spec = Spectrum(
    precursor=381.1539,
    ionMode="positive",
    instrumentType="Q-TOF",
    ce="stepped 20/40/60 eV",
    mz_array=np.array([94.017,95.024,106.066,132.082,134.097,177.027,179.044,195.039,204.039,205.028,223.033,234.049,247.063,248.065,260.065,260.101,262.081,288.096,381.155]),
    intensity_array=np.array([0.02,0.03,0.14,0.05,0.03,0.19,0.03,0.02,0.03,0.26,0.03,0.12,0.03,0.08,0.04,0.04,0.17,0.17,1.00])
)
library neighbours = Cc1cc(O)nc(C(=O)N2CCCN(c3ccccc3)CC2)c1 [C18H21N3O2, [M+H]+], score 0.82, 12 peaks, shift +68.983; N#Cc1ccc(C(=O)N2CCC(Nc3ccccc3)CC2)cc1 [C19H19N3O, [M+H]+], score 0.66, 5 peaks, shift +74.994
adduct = [M+H]+
neutral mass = 380.1460
formula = C18H19F3N4O2
groups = amide; aniline nitrogen; benzene ring; trifluoromethyl
smiles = C(=O)(c1ccc(OCC(F)(F)F)nn1)N1CCCN(c2ccccc2)CC1
